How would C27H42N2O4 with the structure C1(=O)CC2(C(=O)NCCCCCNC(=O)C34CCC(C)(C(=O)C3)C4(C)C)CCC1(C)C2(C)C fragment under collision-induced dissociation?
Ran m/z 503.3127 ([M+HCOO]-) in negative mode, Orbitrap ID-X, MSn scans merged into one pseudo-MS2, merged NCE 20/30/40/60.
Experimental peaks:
mass_to_charge: [41.998, 44.998, 109.065, 111.081, 123.081, 149.096, 151.112, 194.118, 262.180, 305.185, 457.305, 503.310]
ab: [0.46, 0.55, 0.05, 0.11, 0.02, 0.08, 1.00, 0.48, 0.16, 0.10, 0.92, 0.08]
label: ["CNO-", null, "C7H9O-", "C7H11O-", "C8H11O-", "C10H13O-", "C10H15O-", "C11H16NO2-", "C16H24NO2-", "C17H25N2O3-", "C27H41N2O4-", null]
